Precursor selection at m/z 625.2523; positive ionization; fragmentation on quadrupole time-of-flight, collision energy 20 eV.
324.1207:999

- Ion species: [2M+Na]+
- Based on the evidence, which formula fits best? C17H19NO4
- Which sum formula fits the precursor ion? C34H38N2NaO8+
